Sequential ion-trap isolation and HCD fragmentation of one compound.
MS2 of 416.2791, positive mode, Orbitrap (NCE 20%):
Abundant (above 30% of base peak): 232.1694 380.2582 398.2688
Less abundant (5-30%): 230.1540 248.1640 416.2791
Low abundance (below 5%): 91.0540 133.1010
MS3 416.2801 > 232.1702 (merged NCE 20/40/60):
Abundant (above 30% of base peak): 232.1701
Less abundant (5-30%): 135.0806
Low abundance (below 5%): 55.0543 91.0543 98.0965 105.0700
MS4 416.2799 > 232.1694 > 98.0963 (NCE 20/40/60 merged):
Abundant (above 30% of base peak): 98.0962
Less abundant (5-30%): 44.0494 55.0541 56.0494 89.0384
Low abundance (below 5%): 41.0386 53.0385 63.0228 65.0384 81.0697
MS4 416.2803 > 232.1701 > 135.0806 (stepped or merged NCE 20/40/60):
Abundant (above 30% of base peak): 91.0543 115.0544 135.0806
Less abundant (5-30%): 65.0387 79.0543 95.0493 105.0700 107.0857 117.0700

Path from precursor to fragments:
C25H38NO4+ -(C10H16O3)-> C15H22NO+ -(C9H10O)-> C6H12N+
C25H38NO4+ -(C10H16O3)-> C15H22NO+ -(C6H11N)-> C9H11O+
Which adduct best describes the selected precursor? [M+H]+
Based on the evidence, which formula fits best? C25H37NO4
Which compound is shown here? salmeterol
Inferred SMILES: OCc1cc(C(O)CNCCCCCCOCCCCc2ccccc2)ccc1O
